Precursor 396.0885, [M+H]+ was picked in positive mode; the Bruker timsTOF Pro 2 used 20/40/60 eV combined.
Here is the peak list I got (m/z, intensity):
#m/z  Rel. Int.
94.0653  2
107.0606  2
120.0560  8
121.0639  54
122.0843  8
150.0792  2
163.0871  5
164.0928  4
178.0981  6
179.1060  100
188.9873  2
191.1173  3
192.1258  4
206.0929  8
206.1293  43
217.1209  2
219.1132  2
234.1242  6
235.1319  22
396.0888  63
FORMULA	C18H19Cl2N3O3
SMILES	CC(Oc1cccc(Cl)c1Cl)C(=O)Nc1ccc(N2CCOCC2)cn1
NAME	2-(2,3-dichlorophenoxy)-N-[5-(morpholin-4-yl)pyridin-2-yl]propanamide
